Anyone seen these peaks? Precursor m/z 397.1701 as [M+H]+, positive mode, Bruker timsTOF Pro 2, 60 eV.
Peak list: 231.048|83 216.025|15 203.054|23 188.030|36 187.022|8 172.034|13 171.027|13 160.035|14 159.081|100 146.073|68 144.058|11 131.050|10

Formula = C21H24N4O2S
Smiles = COc1ccc(-c2cc(C(=O)N3CCN(c4nccn4C)CC3)sc2C)cc1
